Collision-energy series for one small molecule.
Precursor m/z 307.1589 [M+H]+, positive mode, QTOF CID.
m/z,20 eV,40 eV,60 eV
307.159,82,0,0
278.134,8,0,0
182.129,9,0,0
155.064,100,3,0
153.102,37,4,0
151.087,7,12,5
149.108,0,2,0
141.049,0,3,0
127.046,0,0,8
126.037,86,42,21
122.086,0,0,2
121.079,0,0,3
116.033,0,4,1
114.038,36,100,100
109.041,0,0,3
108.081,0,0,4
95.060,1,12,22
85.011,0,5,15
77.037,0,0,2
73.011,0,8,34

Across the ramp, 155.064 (C7H11N2S+) is the base peak at the low end and 114.038 (C5H8NS+) at the high end.
FRAGMENTS	155.064 C7H11N2S+; 153.102 C8H13N2O+; 151.087 C8H11N2O+; 126.037 C6H8NS+; 114.038 C5H8NS+; 95.060 C5H7N2+
FORMULA	C15H22N4OS
SMILES	Cc1nc(C)c(CNCC2CCOC2c2cnn(C)c2)s1
